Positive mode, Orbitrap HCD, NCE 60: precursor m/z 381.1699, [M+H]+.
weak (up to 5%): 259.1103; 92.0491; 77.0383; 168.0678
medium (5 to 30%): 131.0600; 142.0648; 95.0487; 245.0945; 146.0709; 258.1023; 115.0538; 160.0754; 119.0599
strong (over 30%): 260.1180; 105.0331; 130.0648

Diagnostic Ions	130.0648 = indolylmethyl (quinolinium), 105.0331 = benzoyl, 77.0383 = phenyl
Formula	C24H20N4O
Rdbe	17
Groups	amide; benzene ring; indole; imidazole
Smiles	O=C(NC(Cc1c[nH]c2ccccc12)c1nc2ccccc2[nH]1)c1ccccc1
